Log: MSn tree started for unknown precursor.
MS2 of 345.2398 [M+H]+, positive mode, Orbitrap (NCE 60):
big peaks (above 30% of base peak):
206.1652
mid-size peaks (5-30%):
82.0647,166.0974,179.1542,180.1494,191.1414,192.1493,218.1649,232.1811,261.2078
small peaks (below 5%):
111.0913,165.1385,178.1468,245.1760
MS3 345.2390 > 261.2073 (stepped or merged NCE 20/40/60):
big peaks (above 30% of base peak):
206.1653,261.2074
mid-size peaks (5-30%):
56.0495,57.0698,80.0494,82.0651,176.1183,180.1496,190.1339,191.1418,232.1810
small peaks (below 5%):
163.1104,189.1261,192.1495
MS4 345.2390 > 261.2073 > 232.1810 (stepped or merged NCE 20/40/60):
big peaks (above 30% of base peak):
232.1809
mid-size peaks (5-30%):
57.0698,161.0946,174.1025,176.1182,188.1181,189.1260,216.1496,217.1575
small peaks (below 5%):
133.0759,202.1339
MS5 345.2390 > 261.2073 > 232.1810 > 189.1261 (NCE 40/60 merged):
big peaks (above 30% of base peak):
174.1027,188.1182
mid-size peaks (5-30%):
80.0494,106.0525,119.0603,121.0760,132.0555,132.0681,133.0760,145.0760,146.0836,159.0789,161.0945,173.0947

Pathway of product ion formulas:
C18H29N6O+ -(C3H4N2O)-> C15H25N4+ -(CH3N)-> C14H22N3+ -(C3H7)-> C11H15N3+
Formula: C18H28N6O
Smiles: CCc1cc(N2CCN(Cc3nnc(C)o3)CC2)nc(C(C)(C)C)n1
